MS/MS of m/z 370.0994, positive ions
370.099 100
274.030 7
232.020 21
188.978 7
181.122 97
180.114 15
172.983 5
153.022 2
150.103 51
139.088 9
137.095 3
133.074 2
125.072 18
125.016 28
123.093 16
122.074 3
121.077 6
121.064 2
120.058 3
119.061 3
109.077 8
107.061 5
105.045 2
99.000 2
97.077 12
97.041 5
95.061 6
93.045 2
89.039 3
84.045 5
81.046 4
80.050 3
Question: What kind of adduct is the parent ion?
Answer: [M+H]+
Question: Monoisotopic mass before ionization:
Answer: 369.0914
Question: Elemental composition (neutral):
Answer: C16H20ClN3O3S
Question: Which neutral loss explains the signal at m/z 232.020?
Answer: C7H10N2O
Question: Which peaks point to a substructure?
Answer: 125.016 = chlorobenzyl
Question: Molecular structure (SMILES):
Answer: CCn1cc(C2CN(S(=O)(=O)c3cccc(C)c3Cl)CCO2)cn1
Question: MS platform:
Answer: Bruker timsTOF Pro 2
Question: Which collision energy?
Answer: stepped 20/40/60 eV
Question: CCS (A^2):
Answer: 181.5
